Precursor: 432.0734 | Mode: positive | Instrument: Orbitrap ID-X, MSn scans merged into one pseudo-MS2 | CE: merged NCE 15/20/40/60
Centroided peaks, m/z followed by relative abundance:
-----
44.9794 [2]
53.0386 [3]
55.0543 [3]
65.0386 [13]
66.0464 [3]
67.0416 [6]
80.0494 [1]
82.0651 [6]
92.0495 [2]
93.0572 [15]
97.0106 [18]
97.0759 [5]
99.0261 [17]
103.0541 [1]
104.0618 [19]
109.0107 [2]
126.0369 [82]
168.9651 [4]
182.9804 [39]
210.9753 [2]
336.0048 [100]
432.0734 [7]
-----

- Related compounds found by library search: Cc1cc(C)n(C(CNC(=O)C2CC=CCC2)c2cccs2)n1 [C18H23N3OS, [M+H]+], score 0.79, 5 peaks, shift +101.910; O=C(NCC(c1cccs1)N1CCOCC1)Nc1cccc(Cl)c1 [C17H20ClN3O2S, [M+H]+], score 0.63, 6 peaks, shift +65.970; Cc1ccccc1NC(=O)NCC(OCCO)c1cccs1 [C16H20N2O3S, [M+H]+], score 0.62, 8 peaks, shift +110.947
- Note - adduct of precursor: [M+H]+
- Formula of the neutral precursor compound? C20H22BrN3OS
- Can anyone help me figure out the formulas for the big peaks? 336.0048 C15H15BrNOS+; 182.9804 C8H8Br+; 126.0369 C6H8NS+; 104.0618 C8H8+; 99.0261 C5H7S+; 97.0106 C5H5S+; 93.0572 C6H7N+; 67.0416 C4H5N+
- Substructures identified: amide; benzene ring; thiophene; pyrazole; aryl bromide
- Give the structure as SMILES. Cc1cc(C)n(C(CNC(=O)CCc2ccccc2Br)c2cccs2)n1
